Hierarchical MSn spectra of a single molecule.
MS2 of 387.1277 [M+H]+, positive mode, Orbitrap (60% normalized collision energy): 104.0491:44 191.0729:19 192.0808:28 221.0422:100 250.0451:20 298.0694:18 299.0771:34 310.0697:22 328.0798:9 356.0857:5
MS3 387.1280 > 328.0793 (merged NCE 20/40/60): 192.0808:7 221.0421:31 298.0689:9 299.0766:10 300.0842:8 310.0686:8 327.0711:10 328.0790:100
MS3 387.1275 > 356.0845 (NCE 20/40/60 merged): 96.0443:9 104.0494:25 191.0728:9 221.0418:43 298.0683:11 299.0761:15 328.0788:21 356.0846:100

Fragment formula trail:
C22H19N4OS+ -(CH5N)-> C21H14N3OS+
{"formula": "C22H18N4OS", "name": "Axitinib", "smiles": "CNC(=O)c1ccccc1Sc1ccc2c(C=Cc3ccccn3)n[nH]c2c1"}
